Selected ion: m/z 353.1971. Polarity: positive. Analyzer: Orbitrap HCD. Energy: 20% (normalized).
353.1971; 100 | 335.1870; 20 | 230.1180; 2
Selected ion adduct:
[M+H]+
Monoisotopic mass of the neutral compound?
352.1899
From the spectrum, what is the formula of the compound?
C20H24N4O2
Fragment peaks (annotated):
335.1870 C20H23N4O+
In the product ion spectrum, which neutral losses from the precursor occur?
H2O (water) to 335.1870
Identify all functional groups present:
amide, benzene ring, pyrazole
Substance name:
3-cyclohexaneamido-N-{4H,5H,6H-pyrrolo[1,2-b]pyrazol-2-yl}benzamide
Output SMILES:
O=C(Nc1cc2n(n1)CCC2)c1cccc(NC(=O)C2CCCCC2)c1
